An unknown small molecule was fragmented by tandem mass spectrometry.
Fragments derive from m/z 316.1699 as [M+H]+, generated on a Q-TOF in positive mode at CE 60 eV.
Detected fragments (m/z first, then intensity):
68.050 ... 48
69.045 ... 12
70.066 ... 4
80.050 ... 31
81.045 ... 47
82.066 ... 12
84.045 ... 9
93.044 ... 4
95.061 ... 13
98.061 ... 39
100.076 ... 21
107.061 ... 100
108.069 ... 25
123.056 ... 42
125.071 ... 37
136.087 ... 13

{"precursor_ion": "C14H26N3O3S+", "formula": "C14H25N3O3S", "rdbe": "4", "groups": "sulfonamide; morpholine; pyrazole", "smiles": "O=S(=O)(CCC(C)(C)C)N1CCOC(Cn2cccn2)C1"}
